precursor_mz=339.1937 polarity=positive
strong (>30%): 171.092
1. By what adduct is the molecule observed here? [M+H]+
2. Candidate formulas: C18H22N6O (+2.7 ppm), C12H24F2N6O3 (-4.1 ppm), C23H24F2 (+5.4 ppm); 35 CHNOPSFCl formulas within 10 ppm
3. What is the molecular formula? C18H22N6O
4. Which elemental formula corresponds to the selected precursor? C18H23N6O+
5. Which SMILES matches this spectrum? Cn1cc(CN2CCC(O)(Cn3ccnn3)C2)c(-c2ccccc2)n1
6. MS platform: Bruker timsTOF Pro 2
7. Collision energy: 20 eV
8. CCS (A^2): 178.4
